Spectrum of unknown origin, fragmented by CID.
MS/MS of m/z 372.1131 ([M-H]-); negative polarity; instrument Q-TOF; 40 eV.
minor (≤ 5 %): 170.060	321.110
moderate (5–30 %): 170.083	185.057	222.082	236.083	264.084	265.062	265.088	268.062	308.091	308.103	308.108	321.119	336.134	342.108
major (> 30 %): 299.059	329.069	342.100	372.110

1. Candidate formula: C19H20ClN3O3
2. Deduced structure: CN1CCc2nc(C=Cc3cc(Cl)c4c(c3)OCCCO4)[nH]c(=O)c2C1
